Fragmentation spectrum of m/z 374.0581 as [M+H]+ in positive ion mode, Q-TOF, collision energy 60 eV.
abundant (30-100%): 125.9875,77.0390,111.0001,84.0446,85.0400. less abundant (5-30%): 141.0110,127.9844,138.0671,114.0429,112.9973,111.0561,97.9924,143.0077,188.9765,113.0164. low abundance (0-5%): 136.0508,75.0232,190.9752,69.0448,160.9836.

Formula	C14H16ClN3O5S
Groups	methoxy, sulfonamide, benzene ring, morpholine, aryl chloride
Smiles	Cc1nnc(C2CN(S(=O)(=O)c3cc(OC)ccc3Cl)CCO2)o1
